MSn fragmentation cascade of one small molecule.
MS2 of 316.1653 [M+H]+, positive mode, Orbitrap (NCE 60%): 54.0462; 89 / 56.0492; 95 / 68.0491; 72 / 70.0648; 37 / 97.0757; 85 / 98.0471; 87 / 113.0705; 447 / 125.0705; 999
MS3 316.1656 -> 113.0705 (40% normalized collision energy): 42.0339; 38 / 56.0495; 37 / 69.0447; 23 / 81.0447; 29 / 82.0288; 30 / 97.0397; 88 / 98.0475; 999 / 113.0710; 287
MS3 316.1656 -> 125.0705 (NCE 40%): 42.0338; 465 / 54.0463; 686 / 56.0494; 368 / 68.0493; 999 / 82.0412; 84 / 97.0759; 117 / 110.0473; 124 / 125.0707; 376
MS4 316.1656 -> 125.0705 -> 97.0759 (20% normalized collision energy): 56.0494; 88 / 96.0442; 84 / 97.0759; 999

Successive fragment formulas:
C17H22N3O3+ -(C12H13NO2)-> C5H9N2O+
C17H22N3O3+ -(C11H13NO2)-> C6H9N2O+ -(CO)-> C5H9N2+
{"formula": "C17H21N3O3", "smiles": "COc1nn(C)cc1CNC(=O)C1(c2ccccc2)CC(O)C1"}
